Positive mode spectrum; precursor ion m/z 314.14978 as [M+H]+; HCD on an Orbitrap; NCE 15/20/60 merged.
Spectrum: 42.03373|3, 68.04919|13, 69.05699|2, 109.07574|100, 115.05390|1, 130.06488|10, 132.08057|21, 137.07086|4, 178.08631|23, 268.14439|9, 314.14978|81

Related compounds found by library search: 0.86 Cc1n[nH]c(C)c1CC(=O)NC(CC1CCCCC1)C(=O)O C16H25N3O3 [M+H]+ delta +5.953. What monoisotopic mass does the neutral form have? 313.1426. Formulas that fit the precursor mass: C15H21F2N3S (+0.3 ppm), C17H19N3O3 (-0.4 ppm), C13H23F3NO2P (+2.1 ppm), C12H28ClN3S2 (+3.8 ppm), C14H20FN3O4 (-4.1 ppm); 17 CHNOPSFCl formulas within 5 ppm. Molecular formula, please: C17H19N3O3. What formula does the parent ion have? C17H20N3O3+. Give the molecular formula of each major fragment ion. 178.08631 C10H12NO2+; 132.08057 C9H10N+; 130.06488 C9H8N+; 109.07574 C6H9N2+; 68.04919 C4H6N+. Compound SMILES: Cc1n[nH]c(C)c1CC(=O)N1Cc2ccccc2C(C(=O)O)C1.
